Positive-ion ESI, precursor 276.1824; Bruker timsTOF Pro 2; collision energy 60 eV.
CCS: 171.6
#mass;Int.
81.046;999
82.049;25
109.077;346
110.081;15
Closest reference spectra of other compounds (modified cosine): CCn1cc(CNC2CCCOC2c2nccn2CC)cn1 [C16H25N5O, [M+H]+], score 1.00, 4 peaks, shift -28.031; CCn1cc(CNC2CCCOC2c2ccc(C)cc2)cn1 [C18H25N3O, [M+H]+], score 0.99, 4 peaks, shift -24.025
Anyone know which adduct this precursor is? [M+H]+
Candidate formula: C14H21N5O
Formula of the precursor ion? C14H22N5O+
Double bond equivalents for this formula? 7
Propose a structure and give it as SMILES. CCn1cc(CNc2nnc(CC3CCCC3)o2)cn1
